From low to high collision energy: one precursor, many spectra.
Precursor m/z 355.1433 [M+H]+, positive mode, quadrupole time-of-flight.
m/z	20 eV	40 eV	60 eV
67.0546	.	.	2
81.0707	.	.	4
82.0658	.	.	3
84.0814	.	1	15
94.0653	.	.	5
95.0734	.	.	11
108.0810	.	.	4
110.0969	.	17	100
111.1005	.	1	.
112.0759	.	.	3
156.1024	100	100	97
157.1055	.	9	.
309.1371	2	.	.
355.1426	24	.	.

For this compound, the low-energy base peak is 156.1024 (C8H14NO2+) and the high-energy base peak is 110.0969 (C7H12N+).
Exercise: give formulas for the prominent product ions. 156.1024 C8H14NO2+, 110.0969 C7H12N+, 95.0734 C6H9N+, 84.0814 C5H10N+. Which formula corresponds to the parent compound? C17H23ClN2O4. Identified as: 1-{1-[(4-chloro-2-methoxy-5-methylphenyl)carbamoyl]ethyl}-3-methylpyrrolidine-3-carboxylic acid. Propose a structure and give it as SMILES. COc1cc(Cl)c(C)cc1NC(=O)C(C)N1CCC(C)(C(=O)O)C1.
